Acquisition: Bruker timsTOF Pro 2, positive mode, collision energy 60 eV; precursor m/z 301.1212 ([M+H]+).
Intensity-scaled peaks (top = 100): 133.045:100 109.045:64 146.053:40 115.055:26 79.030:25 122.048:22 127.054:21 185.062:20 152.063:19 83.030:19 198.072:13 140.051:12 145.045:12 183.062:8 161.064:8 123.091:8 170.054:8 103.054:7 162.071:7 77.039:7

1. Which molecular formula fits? C14H13FN6O
2. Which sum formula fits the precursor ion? C14H14FN6O+
3. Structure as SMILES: OC1CC(c2cccc(F)c2)N(c2ccc3nnnn3n2)C1
